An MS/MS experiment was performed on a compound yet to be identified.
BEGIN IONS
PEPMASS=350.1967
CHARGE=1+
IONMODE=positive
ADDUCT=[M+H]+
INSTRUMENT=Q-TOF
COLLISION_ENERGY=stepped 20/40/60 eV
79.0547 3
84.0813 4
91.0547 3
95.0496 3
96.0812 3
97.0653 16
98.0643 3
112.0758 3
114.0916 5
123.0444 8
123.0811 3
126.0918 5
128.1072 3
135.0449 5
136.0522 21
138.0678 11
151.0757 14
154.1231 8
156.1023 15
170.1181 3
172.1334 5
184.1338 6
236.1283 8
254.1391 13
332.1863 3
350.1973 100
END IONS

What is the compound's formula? C19H27NO5
2D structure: COc1cc(C)ccc1OCC(=O)N1CC(C)OC2(CCOCC2)C1
